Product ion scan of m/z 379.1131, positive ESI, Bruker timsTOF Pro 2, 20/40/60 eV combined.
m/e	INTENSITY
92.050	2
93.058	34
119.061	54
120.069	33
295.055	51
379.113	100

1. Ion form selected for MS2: [M+H]+
2. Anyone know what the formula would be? C18H19FN2O4S
3. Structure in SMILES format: O=S(=O)(c1ccc(OC2CCOCC2)c(F)c1)N1CCc2cnccc21
